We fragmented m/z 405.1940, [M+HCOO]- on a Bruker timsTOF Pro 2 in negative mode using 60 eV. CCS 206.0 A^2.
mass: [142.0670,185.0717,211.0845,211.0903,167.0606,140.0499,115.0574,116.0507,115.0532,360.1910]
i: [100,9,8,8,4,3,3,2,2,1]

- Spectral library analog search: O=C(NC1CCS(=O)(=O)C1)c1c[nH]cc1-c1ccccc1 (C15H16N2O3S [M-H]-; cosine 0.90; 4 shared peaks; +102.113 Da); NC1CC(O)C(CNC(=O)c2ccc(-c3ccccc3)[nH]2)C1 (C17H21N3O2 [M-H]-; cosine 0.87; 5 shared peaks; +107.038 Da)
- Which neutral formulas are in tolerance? C22H24N4O (+2.2 ppm), C17H30FN2O3P (-5.6 ppm), C18H30ClFN2O2 (-6.1 ppm); 49 CHNOPSFCl formulas within 10 ppm
- Which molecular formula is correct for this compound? C22H24N4O
- Proposed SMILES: O=C(NC1CCN(Cc2ccncc2)CC1)c1ccc(-c2ccccc2)[nH]1
